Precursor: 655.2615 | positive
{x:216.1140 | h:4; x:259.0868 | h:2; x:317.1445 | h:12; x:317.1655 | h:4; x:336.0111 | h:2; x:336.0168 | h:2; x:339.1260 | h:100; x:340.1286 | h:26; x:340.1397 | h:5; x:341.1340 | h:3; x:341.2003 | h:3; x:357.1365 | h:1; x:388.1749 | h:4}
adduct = [2M+Na]+
formula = C16H20N4OS
fragments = 339.1260 C16H20N4NaOS+
rdbe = 9
smiles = CC(C)c1csc2nc(Cc3ccn(C(C)C)n3)[nH]c(=O)c12
instrument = Bruker timsTOF Pro 2
collision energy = 40 eV
ccs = 248.2
